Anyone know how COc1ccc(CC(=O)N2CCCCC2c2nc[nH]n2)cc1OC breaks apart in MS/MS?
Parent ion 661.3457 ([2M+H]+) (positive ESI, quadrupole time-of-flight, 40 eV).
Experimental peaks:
# above 30% of base peak
153.1147 [C7H13N4+],331.1763 [C17H23N4O3+]
# 5-30%
84.0825 [C5H10N+],151.0753 [C9H11O2+]
Ion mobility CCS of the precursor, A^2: 245.1
